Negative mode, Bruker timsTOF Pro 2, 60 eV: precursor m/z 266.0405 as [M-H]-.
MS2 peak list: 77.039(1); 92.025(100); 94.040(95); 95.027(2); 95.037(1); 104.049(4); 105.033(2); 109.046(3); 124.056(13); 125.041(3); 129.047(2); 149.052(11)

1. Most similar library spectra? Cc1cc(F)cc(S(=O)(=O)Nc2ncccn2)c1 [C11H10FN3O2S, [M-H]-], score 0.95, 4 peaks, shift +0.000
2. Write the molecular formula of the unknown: C11H10FN3O2S
3. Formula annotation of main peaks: 94.040 C4H4N3-, 92.025 C4H2N3-
4. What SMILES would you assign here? n1cccnc1NS(=O)(=O)c1ccc(C)c(F)c1
